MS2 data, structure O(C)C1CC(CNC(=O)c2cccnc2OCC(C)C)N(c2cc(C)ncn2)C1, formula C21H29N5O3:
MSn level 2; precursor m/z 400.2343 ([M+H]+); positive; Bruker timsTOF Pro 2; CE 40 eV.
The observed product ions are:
+++ [> 30 %]: [122.0240 [C6H4NO2+] 174.1030 [C10H12N3+] 206.1292 [C11H16N3O+] 223.1557 [C11H19N4O+] 344.1721 [C17H22N5O3+]]
++ [5–30 %]: [82.0656 [C5H8N+] 110.0716 [C5H8N3+] 134.0716 [C7H8N3+] 166.0976 [C8H12N3O+] 178.0867 [C10H12NO2+] 191.1297 [C10H15N4+] 312.1459 [C16H18N5O2+] 400.2352 [C21H30N5O3+]]
+ [≤ 5 %]: [94.0292 [C5H4NO+] 203.0815 [C11H11N2O2+]]
Collision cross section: 201.4
